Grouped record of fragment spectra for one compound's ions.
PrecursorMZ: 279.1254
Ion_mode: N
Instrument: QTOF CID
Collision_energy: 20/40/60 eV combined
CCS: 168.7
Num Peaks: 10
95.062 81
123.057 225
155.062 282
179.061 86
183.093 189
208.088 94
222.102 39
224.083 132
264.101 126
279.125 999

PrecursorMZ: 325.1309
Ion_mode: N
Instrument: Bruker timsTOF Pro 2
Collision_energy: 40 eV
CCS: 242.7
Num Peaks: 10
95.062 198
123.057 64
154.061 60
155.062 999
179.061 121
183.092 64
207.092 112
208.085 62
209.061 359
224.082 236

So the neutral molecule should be 280.1327 from 279.1254 as [M-H]-, 280.1327 from 325.1309 as [M+HCOO]-.
What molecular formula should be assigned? C16H16N4O
Major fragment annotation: from the [M+HCOO]- precursor, 224.082 C13H10N3O-, 179.061 C12H7N2-, 155.062 C10H7N2-, 123.057 C6H7N2O-, 95.062 C5H7N2-
Top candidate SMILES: C#CCNC(=O)NC(C)c1ccc(-c2cncnc2)cc1
